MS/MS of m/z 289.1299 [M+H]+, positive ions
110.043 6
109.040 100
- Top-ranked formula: C14H16N4O3
- Enter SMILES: COc1ccc(NC(C)=O)cc1NC(=O)c1cnn(C)c1
- Instrument: Bruker timsTOF Pro 2
- Energy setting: 40 eV
- Collision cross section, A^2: 166.8
